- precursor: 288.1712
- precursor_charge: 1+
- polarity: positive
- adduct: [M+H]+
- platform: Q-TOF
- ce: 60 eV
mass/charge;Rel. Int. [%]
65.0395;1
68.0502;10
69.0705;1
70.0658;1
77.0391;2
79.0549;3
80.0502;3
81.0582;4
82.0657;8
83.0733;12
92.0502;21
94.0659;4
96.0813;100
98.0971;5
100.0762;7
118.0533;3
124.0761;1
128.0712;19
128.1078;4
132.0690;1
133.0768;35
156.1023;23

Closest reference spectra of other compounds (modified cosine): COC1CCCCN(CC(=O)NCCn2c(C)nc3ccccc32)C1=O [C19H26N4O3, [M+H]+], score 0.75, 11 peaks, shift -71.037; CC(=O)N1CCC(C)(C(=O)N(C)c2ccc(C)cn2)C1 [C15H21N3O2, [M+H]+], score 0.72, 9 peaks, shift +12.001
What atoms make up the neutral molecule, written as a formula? C16H21N3O2
Interpreted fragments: 156.1023 C8H14NO2+, 133.0768 C8H9N2+, 96.0813 C6H10N+
Which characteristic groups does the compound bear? ester; methoxy; tertiary amine; benzene ring; piperidine; imidazole
Which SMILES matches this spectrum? COC(=O)CN1CCCCC1c1nc2ccccc2n1C
